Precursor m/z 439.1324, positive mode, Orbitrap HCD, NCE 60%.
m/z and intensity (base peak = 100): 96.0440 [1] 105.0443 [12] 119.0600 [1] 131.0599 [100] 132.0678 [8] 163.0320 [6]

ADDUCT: [M+H]+
NEUTRAL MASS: 438.1263
PRECURSOR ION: C24H19N6OS+
FRAGMENTS: 163.0320 C8H7N2S+; 132.0678 C8H8N2+; 131.0599 C8H7N2+
FORMULA: C24H18N6OS
RDBE: 19
GROUPS: methoxy, thioether, benzene ring, pyridine, imidazole, pyrimidine
SMILES: COc1ccc(-c2nc3ccccc3c3nnc(SCc4cn5ccccc5n4)n23)cc1
NAME: 3-[({IMIDAZO[1,2-A]PYRIDIN-2-YL}METHYL)SULFANYL]-5-(4-METHOXYPHENYL)-[1,2,4]TRIAZOLO[4,3-C]QUINAZOLINE
